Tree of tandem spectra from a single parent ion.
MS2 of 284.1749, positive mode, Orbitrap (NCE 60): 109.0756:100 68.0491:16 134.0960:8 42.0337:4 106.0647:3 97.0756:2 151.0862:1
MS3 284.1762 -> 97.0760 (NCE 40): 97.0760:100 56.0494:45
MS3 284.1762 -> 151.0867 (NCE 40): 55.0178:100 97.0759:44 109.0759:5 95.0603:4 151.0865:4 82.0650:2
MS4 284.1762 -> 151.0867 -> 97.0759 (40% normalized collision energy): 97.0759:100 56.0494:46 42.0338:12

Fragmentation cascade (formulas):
C17H22N3O+ -(C12H13NO)-> C5H9N2+
C17H22N3O+ -(C9H11N)-> C8H11N2O+ -(C3H2O)-> C5H9N2+
Q: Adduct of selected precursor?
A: [M+H]+
Q: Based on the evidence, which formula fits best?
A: C17H21N3O
Q: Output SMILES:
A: Cc1n[nH]c(C)c1CCC(=O)N1CC(C)c2ccccc21
